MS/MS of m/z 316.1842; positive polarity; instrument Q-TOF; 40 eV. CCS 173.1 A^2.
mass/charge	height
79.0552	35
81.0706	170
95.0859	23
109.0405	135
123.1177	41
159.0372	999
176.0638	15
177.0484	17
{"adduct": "[M+H]+", "formula": "C15H23F2N3O2", "smiles": "n1(C(F)F)nc(C(=O)NC(C(C)C)C2(CO)CCC2)cc1C"}
